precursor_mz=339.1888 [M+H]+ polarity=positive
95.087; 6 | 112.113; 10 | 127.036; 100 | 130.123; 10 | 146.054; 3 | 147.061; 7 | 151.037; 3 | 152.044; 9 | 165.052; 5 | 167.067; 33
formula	C18H24F2N2O2
fragments	167.067 C10H9F2+, 165.052 C10H7F2+, 152.044 C9H6F2+, 130.123 C7H16NO+, 127.036 C7H5F2+, 112.113 C7H14N+, 95.087 C7H11+
smiles	CC1CC(CO)CN(C(=O)NC2CCCc3c(F)cc(F)cc32)C1
instrument	Bruker timsTOF Pro 2
collision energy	60 eV
ccs	178.9
